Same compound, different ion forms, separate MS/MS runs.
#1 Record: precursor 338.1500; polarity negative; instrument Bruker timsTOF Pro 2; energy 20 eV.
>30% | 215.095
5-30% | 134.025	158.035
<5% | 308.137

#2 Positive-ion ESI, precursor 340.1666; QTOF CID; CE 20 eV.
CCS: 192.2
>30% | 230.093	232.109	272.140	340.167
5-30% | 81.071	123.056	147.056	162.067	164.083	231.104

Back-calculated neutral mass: 339.1573 from 338.1500 as [M-H]-, 339.1593 from 340.1666 as [M+H]+.
1. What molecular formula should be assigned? C19H21N3O3
2. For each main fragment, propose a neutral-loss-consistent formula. from the [M+H]+ precursor, 272.140 C15H18N3O2+; 232.109 C12H14N3O2+; 230.093 C12H12N3O2+; 164.083 C8H10N3O+; 162.067 C8H8N3O+
3. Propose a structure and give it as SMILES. c1(COc2ccc(NC(=O)C3CC=CCC3)cc2)noc(C2CC2)n1
